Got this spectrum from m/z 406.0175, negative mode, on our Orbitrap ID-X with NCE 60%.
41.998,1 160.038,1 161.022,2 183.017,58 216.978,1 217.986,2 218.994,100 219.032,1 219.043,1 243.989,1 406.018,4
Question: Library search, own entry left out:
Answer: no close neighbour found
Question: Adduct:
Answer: [M-H]-
Question: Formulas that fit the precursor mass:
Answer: C8H14F5N3O6S2 (+0.9 ppm), C13H14NO12P (-1.4 ppm), C15H8F6N3O2P (-2.6 ppm), C16H8ClF6N3O (-3.0 ppm), C15H9F4NO8 (-4.1 ppm); 121 CHNOPSFCl formulas within 5 ppm
Question: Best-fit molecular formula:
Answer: C16H8ClF6N3O
Question: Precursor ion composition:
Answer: C16H7ClF6N3O-
Question: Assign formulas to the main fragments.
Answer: 218.994 C8H3ClF3N2-, 183.017 C8H2F3N2-
Question: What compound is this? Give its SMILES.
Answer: O=C(Nc1ccc(C(F)(F)F)cc1)c1cc(Cl)cc2[nH]c(C(F)(F)F)nc12
